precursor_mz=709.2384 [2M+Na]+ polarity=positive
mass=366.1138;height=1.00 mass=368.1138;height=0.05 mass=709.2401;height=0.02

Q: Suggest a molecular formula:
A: C19H21NO3S
Q: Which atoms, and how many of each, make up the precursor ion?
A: C38H42N2NaO6S2+
Q: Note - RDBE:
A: 10
Q: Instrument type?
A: Bruker timsTOF Pro 2
Q: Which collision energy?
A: 20 eV
Q: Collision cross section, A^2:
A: 260.4
